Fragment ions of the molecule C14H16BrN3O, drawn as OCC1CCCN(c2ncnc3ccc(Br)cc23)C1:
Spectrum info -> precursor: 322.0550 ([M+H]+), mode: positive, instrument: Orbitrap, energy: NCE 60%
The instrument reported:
strong (>30%): 208.971 [C8H6BrN2+] 223.982 [C8H7BrN3+] 235.982 [C9H7BrN3+] 322.055 [C14H17BrN3O+]
medium (5-30%): 43.018 [C2H3O+] 55.054 [C4H7+] 57.033 [C3H5O+] 79.054 [C6H7+] 81.070 [C6H9+] 84.081 [C5H10N+] 96.081 [C6H10N+] 114.091 [C6H12NO+] 157.063 [C9H7N3+] 206.955 [C8H4BrN2+] 249.997 [C10H9BrN3+] 290.029 [C13H13BrN3+]
weak (<5%): 44.050 [C2H6N+] 130.052 [C8H6N2+] 247.982 [C10H7BrN3+] 261.997 [C11H9BrN3+]
